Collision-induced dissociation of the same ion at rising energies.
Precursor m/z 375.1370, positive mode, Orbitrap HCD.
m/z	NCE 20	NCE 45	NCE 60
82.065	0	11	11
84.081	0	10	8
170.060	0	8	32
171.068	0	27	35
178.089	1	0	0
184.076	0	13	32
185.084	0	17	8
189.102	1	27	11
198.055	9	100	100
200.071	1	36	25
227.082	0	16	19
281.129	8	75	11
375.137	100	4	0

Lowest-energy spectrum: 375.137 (C19H23N2O4S+) on top. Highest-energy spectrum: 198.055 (C12H8NO2+) on top.
{"adduct": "[M+H]+", "fragments": "281.129 C17H17N2O2+; 227.082 C13H11N2O2+; 200.071 C12H10NO2+; 198.055 C12H8NO2+; 189.102 C11H13N2O+; 170.060 C11H8NO+; 84.081 C5H10N+; 82.065 C5H8N+", "formula": "C19H22N2O4S", "smiles": "CCS(=O)(=O)C1CCN(C(=O)c2cnccc2Oc2ccccc2)CC1"}
